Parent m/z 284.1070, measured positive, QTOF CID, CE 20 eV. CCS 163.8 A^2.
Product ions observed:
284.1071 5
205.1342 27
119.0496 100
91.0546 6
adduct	[M+H]+
neutral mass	283.0991
candidate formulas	C12H17N3O3S (+2.3 ppm), C7H12F3N7O2 (-2.6 ppm), C9H15F6NO2 (-3.4 ppm), C9H15F2N3O5 (+6.2 ppm); 29 CHNOPSFCl formulas within 10 ppm
formula	C12H17N3O3S
precursor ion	C12H18N3O3S+
smiles	C1CN(C(=O)c2cccc(C)c2)CCN1S(N)(=O)=O
